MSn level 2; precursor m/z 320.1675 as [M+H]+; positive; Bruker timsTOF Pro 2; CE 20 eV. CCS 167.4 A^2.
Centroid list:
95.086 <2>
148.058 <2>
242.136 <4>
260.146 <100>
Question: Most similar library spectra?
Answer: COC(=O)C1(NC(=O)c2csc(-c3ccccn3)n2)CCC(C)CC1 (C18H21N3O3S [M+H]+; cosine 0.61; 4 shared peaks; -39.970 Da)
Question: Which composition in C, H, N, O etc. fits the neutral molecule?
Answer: C15H23F2NO4
Question: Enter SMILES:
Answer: FC(F)(C(=O)NC1(C(=O)OC)CCCCCC1)C1(O)CCC1
